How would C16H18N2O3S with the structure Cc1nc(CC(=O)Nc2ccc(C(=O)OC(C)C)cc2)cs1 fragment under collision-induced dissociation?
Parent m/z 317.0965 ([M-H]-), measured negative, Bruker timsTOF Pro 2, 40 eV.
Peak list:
70.997 100
91.044 13
112.022 9
118.029 4
118.032 10
135.032 43
136.041 31
162.018 3
178.087 20
178.094 4
CCS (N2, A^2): 187.1
